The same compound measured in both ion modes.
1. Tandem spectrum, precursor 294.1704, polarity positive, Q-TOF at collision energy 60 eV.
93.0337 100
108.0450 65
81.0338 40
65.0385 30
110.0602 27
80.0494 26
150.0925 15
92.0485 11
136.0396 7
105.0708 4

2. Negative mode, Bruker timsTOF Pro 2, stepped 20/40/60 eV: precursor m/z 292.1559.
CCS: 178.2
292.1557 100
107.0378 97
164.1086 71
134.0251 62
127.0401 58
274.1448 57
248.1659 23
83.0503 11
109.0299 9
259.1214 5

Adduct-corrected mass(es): 293.1631 from 294.1704 as [M+H]+, 293.1632 from 292.1559 as [M-H]-.
Formula: C16H23NO4
Fragments: from the [M-H]- precursor, 274.1448 C16H20NO3-; 164.1086 C10H14NO-; 134.0251 C7H4NO2-; 127.0401 C6H7O3-; 107.0378 C6H5NO-
Smiles: CC(CC)Oc1cccc(NC(=O)CC(C)(C)C(=O)O)c1
